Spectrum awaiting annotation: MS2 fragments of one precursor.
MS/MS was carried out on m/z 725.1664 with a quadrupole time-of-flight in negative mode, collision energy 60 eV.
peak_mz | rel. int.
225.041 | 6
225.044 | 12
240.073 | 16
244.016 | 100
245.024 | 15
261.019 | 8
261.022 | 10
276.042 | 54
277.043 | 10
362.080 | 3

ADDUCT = [2M-H]-
NEUTRAL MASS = 363.0874
PRECURSOR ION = C36H35Cl2N2O10-
FORMULA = C18H18ClNO5
GROUPS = carboxylic acid, amide, methoxy, benzene ring, aryl chloride
SMILES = COc1cccc(Cl)c1C(=O)Nc1ccc(OCCCC(=O)O)cc1
NAME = 4-[4-(2-chloro-6-methoxybenzamido)phenoxy]butanoic acid
